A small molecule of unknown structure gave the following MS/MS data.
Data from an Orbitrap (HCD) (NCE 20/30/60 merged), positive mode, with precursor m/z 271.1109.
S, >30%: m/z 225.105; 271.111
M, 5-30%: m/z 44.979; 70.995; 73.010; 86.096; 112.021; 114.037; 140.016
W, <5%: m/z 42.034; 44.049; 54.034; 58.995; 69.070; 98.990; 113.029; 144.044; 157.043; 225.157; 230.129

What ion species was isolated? [M+H]+
Fragmentation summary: 225.105 C11H17N2OS+; 140.016 C6H6NOS+; 114.037 C5H8NS+
Fragment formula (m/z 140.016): C6H6NOS+
Formula: C12H18N2O3S
What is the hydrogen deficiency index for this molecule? 5
Q: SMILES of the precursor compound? CCC(C)C(NC(=O)c1sc(C)nc1C)C(=O)O
